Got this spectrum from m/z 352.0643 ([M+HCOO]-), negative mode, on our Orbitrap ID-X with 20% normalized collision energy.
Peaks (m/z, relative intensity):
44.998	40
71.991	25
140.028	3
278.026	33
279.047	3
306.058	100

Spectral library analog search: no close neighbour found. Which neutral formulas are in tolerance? C13H14ClN5S (+0.8 ppm), C9H15FN5O2PS (-2.3 ppm), C10H15ClFN5OS (-2.9 ppm); 29 CHNOPSFCl formulas within 5 ppm. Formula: C13H14ClN5S. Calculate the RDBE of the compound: 9. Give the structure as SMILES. CCn1c(CNc2ccc(Cl)cc2)nnc1SCC#N.
